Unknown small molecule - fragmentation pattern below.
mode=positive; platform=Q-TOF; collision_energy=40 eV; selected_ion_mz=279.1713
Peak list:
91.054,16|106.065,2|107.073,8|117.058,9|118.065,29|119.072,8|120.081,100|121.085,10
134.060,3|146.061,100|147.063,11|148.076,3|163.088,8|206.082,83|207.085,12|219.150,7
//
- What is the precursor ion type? [M+H]+
- Fragment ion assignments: 206.082 C11H12NO3+, 146.061 C9H8NO+, 120.081 C8H10N+
- Give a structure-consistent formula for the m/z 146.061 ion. C9H8NO+
- Elemental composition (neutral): C15H22N2O3
- Calculate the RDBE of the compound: 6
- 2D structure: COC(=O)CNc1ccc(C(=O)NCC(C)C)cc1C
